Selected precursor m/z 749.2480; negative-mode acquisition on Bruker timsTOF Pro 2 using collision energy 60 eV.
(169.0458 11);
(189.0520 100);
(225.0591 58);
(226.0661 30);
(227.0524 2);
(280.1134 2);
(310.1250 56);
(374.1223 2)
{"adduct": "[2M-H]-", "formula": "C20H19F2NO4", "fragments": "310.1250 C19H17FNO2-; 189.0520 C12H7F2-; 169.0458 C12H6F-", "groups": "carboxylic acid; amide; benzene ring; aryl fluoride", "smiles": "C(C(=O)O)N(C(=O)c1ccc(-c2ccc(F)cc2)cc1F)C1CCOCC1", "name": "2-(1-{3,4'-difluoro-[1,1'-biphenyl]-4-yl}-N-(oxan-4-yl)formamido)acetic acid"}
